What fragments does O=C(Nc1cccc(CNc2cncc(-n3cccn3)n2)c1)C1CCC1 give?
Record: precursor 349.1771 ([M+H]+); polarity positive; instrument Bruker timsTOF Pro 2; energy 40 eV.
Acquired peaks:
> 30 %: 106.0655 [C7H8N+]; 188.1078 [C12H14NO+]
5–30 %: 160.0766 [C10H10NO+]; 267.1360 [C14H15N6+]; 174.0782 [C8H8N5+]
≤ 5 %: 132.0814 [C9H10N+]; 79.0545 [C6H7+]; 117.0709; 77.0388 [C6H5+]; 146.0605 [C9H8NO+]; 143.0854; 145.1017
CCS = 182.0
